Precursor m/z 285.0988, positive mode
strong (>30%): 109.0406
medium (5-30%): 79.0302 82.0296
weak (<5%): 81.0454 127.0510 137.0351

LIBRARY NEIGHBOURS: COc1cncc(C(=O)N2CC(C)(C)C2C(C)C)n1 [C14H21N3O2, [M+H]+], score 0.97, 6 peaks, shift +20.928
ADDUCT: [M+H]+
FORMULA: C14H12N4O3
GROUPS: methoxy, benzene ring
SMILES: COc1cncc(-c2nc(-c3ccccc3OC)no2)n1
INSTRUMENT: Bruker timsTOF Pro 2
COLLISION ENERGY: 40 eV
CCS: 158.4
